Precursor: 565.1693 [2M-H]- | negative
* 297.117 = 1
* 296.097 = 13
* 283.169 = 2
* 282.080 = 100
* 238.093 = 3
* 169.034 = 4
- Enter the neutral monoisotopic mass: 283.0878
- Deduce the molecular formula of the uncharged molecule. C13H17NO4S
- Formula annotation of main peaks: 282.080 C13H16NO4S-
- Assigned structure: CC(Cc1cccs1)C(=O)N1CCOCC1C(=O)O
- Instrument: Bruker timsTOF Pro 2
- Collision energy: 20 eV
- CCS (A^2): 225.6
